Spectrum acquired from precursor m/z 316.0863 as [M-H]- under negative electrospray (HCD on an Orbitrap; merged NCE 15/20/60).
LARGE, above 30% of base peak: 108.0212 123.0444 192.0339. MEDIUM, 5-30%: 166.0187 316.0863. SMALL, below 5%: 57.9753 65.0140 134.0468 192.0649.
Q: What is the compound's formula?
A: C14H15N5O2S
Q: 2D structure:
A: COc1ccccc1OCCSc1nc2ncnc(N)c2[nH]1
